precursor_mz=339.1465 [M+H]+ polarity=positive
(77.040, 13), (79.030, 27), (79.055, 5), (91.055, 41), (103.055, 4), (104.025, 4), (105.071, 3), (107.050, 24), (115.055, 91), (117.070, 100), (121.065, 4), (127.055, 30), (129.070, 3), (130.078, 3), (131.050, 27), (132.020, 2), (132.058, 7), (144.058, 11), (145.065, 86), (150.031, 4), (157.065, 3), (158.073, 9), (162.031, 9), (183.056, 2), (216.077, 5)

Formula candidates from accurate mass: C11H24ClN6O2P (+1.6 ppm), C11H23F4N2O3P (+2.9 ppm), C18H18N4O3 (+3.9 ppm), C13H24F2N4S2 (-5.4 ppm); 51 CHNOPSFCl formulas within 10 ppm. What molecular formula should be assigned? C18H18N4O3. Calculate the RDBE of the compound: 12. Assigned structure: NC(=O)c1nccnc1C(=O)N1CCC2(CCc3ccccc3O2)C1. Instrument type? Bruker timsTOF Pro 2. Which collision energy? 60 eV.
